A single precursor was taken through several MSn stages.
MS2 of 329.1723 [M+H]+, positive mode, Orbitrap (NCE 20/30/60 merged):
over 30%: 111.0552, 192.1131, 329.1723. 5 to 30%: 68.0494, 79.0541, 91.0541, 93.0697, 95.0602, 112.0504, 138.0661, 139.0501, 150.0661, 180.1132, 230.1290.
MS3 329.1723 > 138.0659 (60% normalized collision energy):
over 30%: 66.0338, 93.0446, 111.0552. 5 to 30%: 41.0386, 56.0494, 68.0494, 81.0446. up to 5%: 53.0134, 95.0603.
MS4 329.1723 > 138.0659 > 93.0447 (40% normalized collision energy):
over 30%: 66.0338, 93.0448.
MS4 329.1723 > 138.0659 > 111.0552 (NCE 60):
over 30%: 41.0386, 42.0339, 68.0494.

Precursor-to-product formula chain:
C16H21N6O2+ -(C10H13N3O)-> C6H8N3O+ -(CH3NO)-> C5H5N2+
C16H21N6O2+ -(C10H13N3O)-> C6H8N3O+ -(CHN)-> C5H7N2O+
Which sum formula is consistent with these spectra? C16H20N6O2
Give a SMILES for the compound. Cc1ccnc(C(=O)N2CCC(C3CC3)C2c2n[nH]c(=O)n2C)n1
What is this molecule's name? 3-[3-cyclopropyl-1-(4-methylpyrimidine-2-carbonyl)pyrrolidin-2-yl]-4-methyl-4,5-dihydro-1H-1,2,4-triazol-5-one
